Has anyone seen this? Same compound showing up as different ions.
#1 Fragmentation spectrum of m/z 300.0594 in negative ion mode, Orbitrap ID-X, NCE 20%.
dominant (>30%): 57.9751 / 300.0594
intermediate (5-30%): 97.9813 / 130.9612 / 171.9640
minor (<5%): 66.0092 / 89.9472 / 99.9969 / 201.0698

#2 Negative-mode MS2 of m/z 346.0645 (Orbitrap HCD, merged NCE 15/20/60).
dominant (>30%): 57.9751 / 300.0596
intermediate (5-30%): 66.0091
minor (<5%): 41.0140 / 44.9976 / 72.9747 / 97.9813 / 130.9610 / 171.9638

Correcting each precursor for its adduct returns 301.0667 from 300.0594 as [M-H]-, 301.0663 from 346.0645 as [M+HCOO]-.
FORMULA	C10H15N5O2S2
FRAGMENTS	from the [M+HCOO]- precursor, 300.0596 C10H14N5O2S2-, 57.9751 CNS-
SMILES	n1nc(SCC(=O)N2CCC(C(N)=O)CC2)sc1N
